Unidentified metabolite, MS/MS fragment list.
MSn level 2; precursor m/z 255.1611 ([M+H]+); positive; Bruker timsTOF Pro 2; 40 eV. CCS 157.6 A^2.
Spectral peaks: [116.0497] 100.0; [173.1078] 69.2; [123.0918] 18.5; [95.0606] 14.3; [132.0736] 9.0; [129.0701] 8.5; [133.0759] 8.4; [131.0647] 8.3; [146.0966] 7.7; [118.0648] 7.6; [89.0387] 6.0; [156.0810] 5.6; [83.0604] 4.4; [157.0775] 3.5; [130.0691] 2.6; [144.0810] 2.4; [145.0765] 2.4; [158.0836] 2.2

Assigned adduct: [M+H]+. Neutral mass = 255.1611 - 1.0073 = 254.1538 Da.
Accurate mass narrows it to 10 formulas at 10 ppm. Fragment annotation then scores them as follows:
C12H19FN4O -1.8 ppm, 25%
C15H18N4 +2.7 ppm, 92%
C14H23ClN2 -4.5 ppm, 15%
The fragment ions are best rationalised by C15H18N4 (delta +2.7 ppm, RDBE 9).
What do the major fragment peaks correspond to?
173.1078 C11H13N2+, loss of C4H6N2
146.0966 C10H12N+, loss of C5H7N3
133.0759 C8H9N2+, loss of C7H10N2
129.0701 C10H9+, loss of C5H10N4
123.0918 C7H11N2+, loss of C8H8N2
118.0648 C8H8N+, loss of C7H11N3
116.0497 C8H6N+, loss of C7H13N3
95.0606 C5H7N2+, loss of C10H12N2
89.0387 C7H5+, loss of C8H14N4
Interpreted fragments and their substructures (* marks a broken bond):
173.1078 *CC(C)NCc1ccccc1C#N
146.0966 *CC(C)NCc1ccccc1*
133.0759 *NCc1ccccc1C#N
123.0918 *C(C)Cn1cc(C)cn1
Answer: C15H18N4, Cc1cnn(CC(C)NCc2ccccc2C#N)c1
